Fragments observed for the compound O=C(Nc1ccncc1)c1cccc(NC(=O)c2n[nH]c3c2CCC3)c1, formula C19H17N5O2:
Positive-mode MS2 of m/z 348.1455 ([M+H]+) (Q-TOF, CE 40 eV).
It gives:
abundant, above 30% of base peak	254.0929 [C14H12N3O2+], 135.0557 [C7H7N2O+], 226.0982 [C13H12N3O+]
less abundant, 5-30%	133.0406 [C7H5N2O+], 96.0449, 198.0675 [C11H8N3O+], 199.0861 [C12H11N2O+], 214.0983 [C12H12N3O+], 120.0451 [C7H6NO+], 209.0716 [C13H9N2O+], 185.0697, 181.0767 [C12H9N2+], 208.0875 [C13H10N3+], 198.1029 [C12H12N3+]
low abundance, below 5%	160.0634, 170.0720 [C10H8N3+]
CCS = 195.0
